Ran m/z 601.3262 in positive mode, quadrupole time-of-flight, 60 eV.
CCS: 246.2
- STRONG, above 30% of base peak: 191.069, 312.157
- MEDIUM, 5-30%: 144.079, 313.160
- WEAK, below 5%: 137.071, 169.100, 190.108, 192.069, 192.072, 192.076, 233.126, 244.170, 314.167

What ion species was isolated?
[2M+Na]+
Molecular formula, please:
C17H23NO3
Main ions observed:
312.157 C17H23NNaO3+, 191.069 C9H12NaO3+, 144.079 C8H11NNa+
Number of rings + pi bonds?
7
Translate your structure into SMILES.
CCc1cccc(NC(=O)CC2(C(=O)O)CCCCC2)c1
Name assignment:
1-{[(3-ethylphenyl)carbamoyl]methyl}cyclohexane-1-carboxylic acid
